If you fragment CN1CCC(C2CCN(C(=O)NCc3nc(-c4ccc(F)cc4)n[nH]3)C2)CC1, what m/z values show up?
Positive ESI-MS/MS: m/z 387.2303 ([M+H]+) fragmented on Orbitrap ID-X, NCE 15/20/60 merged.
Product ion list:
122.040:177 152.143:193[C10H18N+] 169.170:654[C10H21N2+] 176.062:235[C9H7FN3+] 194.072:232 195.149:999[C11H19N2O+] 219.068:171[C10H8FN4O+] 387.230:703[C20H28FN6O+]
